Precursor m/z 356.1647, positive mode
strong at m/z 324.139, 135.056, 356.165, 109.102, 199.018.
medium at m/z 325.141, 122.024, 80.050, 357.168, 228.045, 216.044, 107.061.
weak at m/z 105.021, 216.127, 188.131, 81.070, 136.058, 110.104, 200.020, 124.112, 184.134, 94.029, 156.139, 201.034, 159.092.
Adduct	[M+H]+
Neutral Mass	355.1566
Formula	C16H25N3O4S
Groups	amide, methoxy, sulfonamide, pyridine, pyrrolidine
Smiles	CCCC1(COC)CCCN1C(=O)c1ccc(S(=O)(=O)NC)nc1
Instrument	Bruker timsTOF Pro 2
Collision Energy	20/40/60 eV combined
Ccs	187.3
